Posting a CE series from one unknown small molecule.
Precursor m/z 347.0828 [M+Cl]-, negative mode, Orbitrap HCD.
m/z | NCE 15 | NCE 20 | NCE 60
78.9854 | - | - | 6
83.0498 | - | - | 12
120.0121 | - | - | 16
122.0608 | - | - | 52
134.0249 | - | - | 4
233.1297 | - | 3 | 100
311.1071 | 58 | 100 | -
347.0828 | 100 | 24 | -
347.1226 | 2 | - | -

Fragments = 311.1071 C14H19N2O4S-, 233.1297 C13H17N2O2-, 122.0608 C7H8NO-, 120.0121 C3H6NO2S-, 83.0498 C5H7O-
Formula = C14H20N2O4S
Smiles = COc1ccccc1NC(=O)C1CCCN(S(C)(=O)=O)C1
